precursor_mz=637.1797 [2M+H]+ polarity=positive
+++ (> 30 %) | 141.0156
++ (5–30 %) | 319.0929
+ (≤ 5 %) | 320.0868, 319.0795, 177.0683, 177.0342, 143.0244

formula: C13H16F2N2O3S
groups: amide; sulfonamide; benzene ring; aryl fluoride
smiles: CS(=O)(=O)N1CCCN(C(=O)c2ccc(F)cc2F)CC1
instrument: Bruker timsTOF Pro 2
collision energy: 60 eV
ccs: 228.4
